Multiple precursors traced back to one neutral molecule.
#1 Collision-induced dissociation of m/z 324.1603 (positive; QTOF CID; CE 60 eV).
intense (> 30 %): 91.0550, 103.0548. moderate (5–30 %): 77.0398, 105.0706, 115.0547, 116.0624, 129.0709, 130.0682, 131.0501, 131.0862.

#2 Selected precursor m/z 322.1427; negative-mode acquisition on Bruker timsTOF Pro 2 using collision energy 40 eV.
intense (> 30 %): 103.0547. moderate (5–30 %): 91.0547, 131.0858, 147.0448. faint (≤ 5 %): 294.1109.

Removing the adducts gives 323.1530 from 324.1603 as [M+H]+, 323.1500 from 322.1427 as [M-H]-.
- Composition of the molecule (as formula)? C20H21NO3
- Note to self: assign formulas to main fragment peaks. from the [M-H]- precursor, 294.1109 C18H16NO3-, 147.0448 C9H7O2-, 131.0858 C10H11-, 103.0547 C8H7-, 91.0547 C7H7-
- Which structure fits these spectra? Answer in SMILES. O=C(O)c1ccccc1CCNC(=O)C1(c2ccccc2)CCC1
